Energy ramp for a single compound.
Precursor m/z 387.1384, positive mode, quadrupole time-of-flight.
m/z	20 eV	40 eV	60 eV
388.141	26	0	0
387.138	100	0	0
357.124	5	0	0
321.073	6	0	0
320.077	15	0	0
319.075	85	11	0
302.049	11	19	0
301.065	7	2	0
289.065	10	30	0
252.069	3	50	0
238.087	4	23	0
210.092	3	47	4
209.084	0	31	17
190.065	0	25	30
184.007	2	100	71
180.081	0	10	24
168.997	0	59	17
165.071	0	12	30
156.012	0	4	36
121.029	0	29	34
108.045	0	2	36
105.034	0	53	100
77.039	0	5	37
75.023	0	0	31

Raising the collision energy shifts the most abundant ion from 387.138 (C20H23N2O4S+) to 105.034 (C7H5O+).
Adduct	[M+H]+
Fragments	319.075 C15H15N2O4S+; 302.049 C15H12NO4S+; 289.065 C14H13N2O3S+; 252.069 C12H14NO3S+; 238.087 C15H12NO2+; 210.092 C14H12NO+; 190.065 C14H8N+; 184.007 C7H6NO3S+
Formula	C20H22N2O4S
Smiles	O=C(Nc1ccc2c(c1)COC2)c1cccc(S(=O)(=O)NC2CCCC2)c1
